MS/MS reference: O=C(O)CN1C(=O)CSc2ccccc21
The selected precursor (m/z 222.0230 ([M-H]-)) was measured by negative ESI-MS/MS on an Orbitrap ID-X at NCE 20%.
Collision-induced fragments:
# Large (30-100%)
136.022 [C7H6NS-], 150.038 [C8H8NS-]
# Medium (5-30%)
144.045 [C9H6NO-], 148.022 [C8H6NS-], 164.017 [C8H6NOS-], 178.032 [C9H8NOS-], 222.022 [C10H8NO3S-]
